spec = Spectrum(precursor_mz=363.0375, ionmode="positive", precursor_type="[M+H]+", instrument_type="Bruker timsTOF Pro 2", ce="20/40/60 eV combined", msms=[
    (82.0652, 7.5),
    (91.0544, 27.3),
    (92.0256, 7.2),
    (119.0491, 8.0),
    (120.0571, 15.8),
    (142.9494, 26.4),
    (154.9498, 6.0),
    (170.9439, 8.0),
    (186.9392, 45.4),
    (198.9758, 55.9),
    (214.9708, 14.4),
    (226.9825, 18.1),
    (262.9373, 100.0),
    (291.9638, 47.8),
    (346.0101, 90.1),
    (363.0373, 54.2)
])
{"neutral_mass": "362.0300", "formula": "C13H19BrN2O3S", "rdbe": "5", "smiles": "CCOc1ccc(S(=O)(=O)N2CCC(N)CC2)cc1Br"}
